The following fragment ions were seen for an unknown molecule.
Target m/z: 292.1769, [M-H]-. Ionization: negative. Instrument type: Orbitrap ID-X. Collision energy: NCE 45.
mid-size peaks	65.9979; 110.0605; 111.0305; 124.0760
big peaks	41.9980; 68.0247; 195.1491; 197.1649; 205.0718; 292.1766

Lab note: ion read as [M-H]-, so M = 292.1769 + 1.0073 = 293.1842 Da.
5 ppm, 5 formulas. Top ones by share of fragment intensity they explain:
C9H24ClN9 -0.5 ppm, 33%
C14H31NOS2 -1.8 ppm, 46%
C14H23N5O2 -3.4 ppm, 100%
Peak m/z 195.1491 is consistent with C11H19N2O-, a subformula of C14H23N5O2 but not of C14H31NOS2.
C14H23N5O2 accounts for the largest share of fragment intensity and is selected (-3.4 ppm, RDBE 6).
Sub-formulas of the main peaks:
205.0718 C9H9N4O2-, loss of C5H13N
197.1649 C11H21N2O-, loss of C3HN3O
195.1491 C11H19N2O-, loss of C3H3N3O
68.0247 C2H2N3-, loss of C12H20N2O2
41.9980 CNO-, loss of C13H22N4O; cyanate
Result: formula C14H23N5O2, SMILES CC(C)C(C)NC(=O)C1CCN(C(=O)c2cn[nH]n2)CC1
Closely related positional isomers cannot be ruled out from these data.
